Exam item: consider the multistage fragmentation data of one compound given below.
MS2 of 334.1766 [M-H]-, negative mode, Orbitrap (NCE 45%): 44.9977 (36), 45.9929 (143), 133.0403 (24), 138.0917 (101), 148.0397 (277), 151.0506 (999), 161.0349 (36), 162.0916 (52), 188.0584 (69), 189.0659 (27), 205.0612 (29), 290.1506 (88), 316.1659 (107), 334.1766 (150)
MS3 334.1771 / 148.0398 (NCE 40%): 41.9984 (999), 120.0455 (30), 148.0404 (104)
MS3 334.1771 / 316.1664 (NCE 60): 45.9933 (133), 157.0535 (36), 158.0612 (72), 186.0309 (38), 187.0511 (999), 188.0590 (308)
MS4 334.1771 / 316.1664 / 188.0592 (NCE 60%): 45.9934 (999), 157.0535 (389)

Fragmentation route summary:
C17H24N3O4-, minus C9H18N2O2 gives C8H6NO2-
C17H24N3O4-, minus H2O gives C17H22N3O3-, minus C7H14NO gives C10H8N2O2-
Question: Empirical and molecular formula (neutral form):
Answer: C17H25N3O4
Question: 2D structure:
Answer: Cc1c(NC(=O)C(C)N2CCCC(C(C)O)C2)cccc1[N+](=O)[O-]
